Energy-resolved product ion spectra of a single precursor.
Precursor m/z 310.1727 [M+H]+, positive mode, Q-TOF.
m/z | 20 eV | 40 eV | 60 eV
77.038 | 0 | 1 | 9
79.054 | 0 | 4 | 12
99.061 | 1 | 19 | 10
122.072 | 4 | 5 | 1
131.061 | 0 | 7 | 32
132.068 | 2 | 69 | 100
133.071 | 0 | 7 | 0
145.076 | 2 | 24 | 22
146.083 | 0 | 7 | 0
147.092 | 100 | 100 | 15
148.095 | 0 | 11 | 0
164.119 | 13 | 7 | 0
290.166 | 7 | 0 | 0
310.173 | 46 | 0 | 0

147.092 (C9H11N2+) dominates at low energy and 132.068 (C8H8N2+) at high energy.
FRAGMENTS: 147.092 C9H11N2+, 145.076 C9H9N2+, 132.068 C8H8N2+, 131.061 C8H7N2+, 99.061 C6H8F+, 79.054 C6H7+
FORMULA: C16H21F2N3O
SMILES: Cc1ccnc(C(NC(=O)C2CCC(F)(F)CC2)C2CC2)n1
